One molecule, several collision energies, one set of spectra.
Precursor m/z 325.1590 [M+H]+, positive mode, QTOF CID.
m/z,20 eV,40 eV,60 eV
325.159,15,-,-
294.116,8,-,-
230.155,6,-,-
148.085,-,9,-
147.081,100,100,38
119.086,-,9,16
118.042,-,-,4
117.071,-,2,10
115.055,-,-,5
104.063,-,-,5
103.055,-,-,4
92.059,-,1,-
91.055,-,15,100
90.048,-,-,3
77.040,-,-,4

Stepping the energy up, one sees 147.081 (C10H11O+) lose its lead to 91.055 (C7H7+).
What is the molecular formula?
C16H24N2O3S
Annotation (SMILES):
CCCc1ccc(C(=O)N2CCCC(S(=O)(=O)NC)C2)cc1
Name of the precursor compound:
N-methyl-1-(4-propylbenzoyl)piperidine-3-sulfonamide
